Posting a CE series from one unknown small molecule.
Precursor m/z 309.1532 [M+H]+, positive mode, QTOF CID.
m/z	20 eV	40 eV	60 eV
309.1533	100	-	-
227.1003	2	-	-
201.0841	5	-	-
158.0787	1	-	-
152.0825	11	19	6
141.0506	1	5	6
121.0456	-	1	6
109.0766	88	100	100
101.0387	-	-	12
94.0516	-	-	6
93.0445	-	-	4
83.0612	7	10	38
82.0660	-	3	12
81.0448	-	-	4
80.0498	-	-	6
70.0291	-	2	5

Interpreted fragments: 152.0825 C7H10N3O+; 101.0387 C8H5+; 83.0612 C4H7N2+
Molecular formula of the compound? C15H18F2N4O
Candidate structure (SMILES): CC(NC(=O)NCCc1ccc(F)cc1F)c1cnn(C)c1
